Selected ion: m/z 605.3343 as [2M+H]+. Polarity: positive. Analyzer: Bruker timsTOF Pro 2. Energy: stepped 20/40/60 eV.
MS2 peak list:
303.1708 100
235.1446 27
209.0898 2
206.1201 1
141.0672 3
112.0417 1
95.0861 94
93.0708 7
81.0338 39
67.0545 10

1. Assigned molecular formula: C17H22N2O3
2. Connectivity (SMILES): O=C(NC(C1CC1)C1CC1)C1CC(=O)N(Cc2ccco2)C1
